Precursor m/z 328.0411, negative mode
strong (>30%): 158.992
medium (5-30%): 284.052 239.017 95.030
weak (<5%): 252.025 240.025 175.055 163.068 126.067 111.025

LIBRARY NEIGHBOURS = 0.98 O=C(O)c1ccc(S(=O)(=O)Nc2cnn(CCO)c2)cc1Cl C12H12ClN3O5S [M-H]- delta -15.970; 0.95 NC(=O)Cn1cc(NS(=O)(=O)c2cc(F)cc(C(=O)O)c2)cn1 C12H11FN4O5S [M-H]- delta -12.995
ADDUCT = [M-H]-
FORMULA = C12H12FN3O5S
FRAGMENTS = 284.052 C11H11FN3O3S-; 158.992 C6H4FO2S-; 111.025 C6H4FO-; 95.030 C6H4F-
RDBE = 8
GROUPS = carboxylic acid, alcohol, sulfonamide, benzene ring, pyrazole, aryl fluoride
SMILES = c1cc(C(=O)O)c(F)cc1S(=O)(=O)Nc1cnn(CCO)c1
INSTRUMENT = Bruker timsTOF Pro 2
COLLISION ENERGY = 40 eV
CCS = 160.6
